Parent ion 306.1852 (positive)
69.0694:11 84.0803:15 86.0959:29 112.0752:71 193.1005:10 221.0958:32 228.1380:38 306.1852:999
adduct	[M+H]+
neutral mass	305.1780
formula	C21H23NO
fragments	228.1380 C15H18NO+; 221.0958 C16H13O+; 112.0752 C6H10NO+
neutral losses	C6H6 (benzene) to 228.1380; C5H11N (piperidine) to 221.0958
smiles	O=C(C1CC1(c1ccccc1)c1ccccc1)N1CCCCC1
instrument	Orbitrap ID-X
collision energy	20% (normalized)
